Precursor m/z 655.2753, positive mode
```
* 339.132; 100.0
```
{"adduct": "[2M+Na]+", "formula": "C17H20N2O4", "fragments": "339.132 C17H20N2NaO4+", "instrument": "Bruker timsTOF Pro 2", "collision_energy": "stepped 20/40/60 eV", "ccs": "250.1"}
